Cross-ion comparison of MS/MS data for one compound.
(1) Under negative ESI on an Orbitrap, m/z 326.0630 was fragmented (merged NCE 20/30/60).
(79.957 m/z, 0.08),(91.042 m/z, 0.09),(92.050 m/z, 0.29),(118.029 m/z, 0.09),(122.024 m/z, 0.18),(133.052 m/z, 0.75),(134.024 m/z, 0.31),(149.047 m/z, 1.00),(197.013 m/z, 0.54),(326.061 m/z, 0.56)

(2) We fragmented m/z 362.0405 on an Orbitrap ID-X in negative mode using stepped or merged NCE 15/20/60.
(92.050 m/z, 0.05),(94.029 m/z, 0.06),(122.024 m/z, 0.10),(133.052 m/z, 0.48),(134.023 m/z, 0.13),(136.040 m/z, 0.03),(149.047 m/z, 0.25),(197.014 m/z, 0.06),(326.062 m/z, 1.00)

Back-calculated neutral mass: 327.0703 from 326.0630 as [M-H]-; 327.0711 from 362.0405 as [M+Cl]-.
{"formula": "C13H17N3O3S2", "fragments": "from the [M-H]- precursor, 133.052 C8H7NO-, 118.029 C7H4NO-, 92.050 C6H6N-, 91.042 C6H5N-, 79.957 O3S-", "smiles": "CCSC1=NCCN1S(=O)(=O)c1ccc(NC(C)=O)cc1"}
